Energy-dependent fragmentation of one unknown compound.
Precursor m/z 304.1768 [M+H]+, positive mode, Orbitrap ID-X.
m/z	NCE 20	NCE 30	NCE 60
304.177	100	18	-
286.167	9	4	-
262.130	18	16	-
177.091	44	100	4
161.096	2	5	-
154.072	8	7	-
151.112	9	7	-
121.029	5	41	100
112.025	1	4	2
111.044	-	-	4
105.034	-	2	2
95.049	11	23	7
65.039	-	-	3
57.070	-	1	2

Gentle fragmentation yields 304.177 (C15H22N5O2+) as the main ion, while stronger fragmentation makes 121.029 (C7H5O2+) the main ion.
Peak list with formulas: 262.130 C12H16N5O2+, 177.091 C11H13O2+, 121.029 C7H5O2+, 95.049 C6H7O+
Molecular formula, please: C15H21N5O2
Best-matching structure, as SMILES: CCCCOc1ccc(C(=O)Nc2nnn(CCC)n2)cc1
